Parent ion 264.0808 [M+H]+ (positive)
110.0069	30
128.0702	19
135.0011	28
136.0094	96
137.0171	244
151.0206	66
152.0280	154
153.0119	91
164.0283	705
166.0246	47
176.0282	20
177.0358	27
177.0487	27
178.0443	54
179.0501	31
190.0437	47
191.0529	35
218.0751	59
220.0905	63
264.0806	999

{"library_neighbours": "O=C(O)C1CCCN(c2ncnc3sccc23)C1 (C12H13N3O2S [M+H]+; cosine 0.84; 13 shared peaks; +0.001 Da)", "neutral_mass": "263.0728", "candidate_formulas": "C12H13N3O2S (+2.6 ppm), C10H18NO3PS (-3.7 ppm), C13H14NO3P (+9.1 ppm); 30 CHNOPSFCl formulas within 10 ppm", "formula": "C12H13N3O2S", "smiles": "O=C(O)C1CCCN(c2ncnc3ccsc23)C1", "instrument": "Bruker timsTOF Pro 2", "collision_energy": "40 eV", "ccs": "152.3"}
